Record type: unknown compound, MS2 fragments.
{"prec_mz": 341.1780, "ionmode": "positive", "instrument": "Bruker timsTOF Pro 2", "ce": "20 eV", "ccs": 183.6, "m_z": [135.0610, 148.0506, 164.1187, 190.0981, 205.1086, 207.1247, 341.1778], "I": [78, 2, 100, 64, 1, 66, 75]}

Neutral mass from [M+H]+: 341.1780 - 1.0073 = 340.1707 Da.
Elemental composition C19H21FN4O (+2.3 ppm, RDBE 11), picked from 42 formulas within 10 ppm.
Annotated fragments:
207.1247 C10H15N4O+, loss of C9H7F
190.0981 C10H12N3O+, loss of C9H10FN
164.1187 C9H14N3+, loss of C10H8FNO
135.0610 C9H8F+, loss of C10H14N4O
Putative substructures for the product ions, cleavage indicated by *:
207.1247 *NC(=O)Nc1cccnc1N1CCCC1
190.0981 *C(=O)Nc1cccnc1N1CCCC1
164.1187 *Nc1cccnc1N1CCCC1
135.0610 *C1CCc2cc(F)ccc21
The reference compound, n1cccc(NC(=O)NC2CCc3cc(F)ccc32)c1N1CCCC1, has the formula C19H21FN4O.
Note: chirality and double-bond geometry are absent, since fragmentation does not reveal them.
